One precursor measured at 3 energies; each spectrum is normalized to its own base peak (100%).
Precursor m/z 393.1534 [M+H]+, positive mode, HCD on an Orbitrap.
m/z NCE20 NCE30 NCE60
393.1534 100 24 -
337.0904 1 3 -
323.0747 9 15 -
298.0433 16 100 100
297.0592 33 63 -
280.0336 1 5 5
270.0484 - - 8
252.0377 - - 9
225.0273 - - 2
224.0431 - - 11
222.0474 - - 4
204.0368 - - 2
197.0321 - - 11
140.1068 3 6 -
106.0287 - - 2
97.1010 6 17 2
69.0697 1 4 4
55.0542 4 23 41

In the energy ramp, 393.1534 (C19H20F3N4O2+) starts as the base peak and 298.0433 (C15H6F2N3O2+) ends as it.
Write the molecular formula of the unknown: C19H19F3N4O2. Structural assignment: CC1CCCC(C)N1C(=O)c1cc2nc(-c3ccco3)cc(C(F)(F)F)n2n1.
